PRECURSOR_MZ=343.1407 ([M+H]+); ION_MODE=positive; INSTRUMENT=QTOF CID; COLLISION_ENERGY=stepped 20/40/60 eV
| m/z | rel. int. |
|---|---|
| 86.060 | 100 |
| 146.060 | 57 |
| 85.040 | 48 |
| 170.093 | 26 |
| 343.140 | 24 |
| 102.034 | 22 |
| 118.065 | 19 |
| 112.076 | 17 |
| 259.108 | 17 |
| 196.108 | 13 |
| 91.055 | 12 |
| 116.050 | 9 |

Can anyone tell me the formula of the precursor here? C17H19N4O4+. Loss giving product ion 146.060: C8H11N3O3. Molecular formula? C17H18N4O4. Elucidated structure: Cc1nnc(C2COCCN2C(=O)C(C)Oc2cccc(C#N)c2)o1. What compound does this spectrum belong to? 3-({1-[3-(5-methyl-1,3,4-oxadiazol-2-yl)morpholin-4-yl]-1-oxopropan-2-yl}oxy)benzonitrile.
